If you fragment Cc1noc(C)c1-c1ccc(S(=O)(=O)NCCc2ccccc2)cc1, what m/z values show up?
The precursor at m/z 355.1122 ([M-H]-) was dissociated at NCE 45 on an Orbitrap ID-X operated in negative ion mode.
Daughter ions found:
91.0546 721
118.0655 390
130.0654 269
171.0680 880
172.0759 881
174.0551 324
195.0112 604
210.0219 627
236.0375 1000
249.0329 663
251.0486 547
355.1108 178
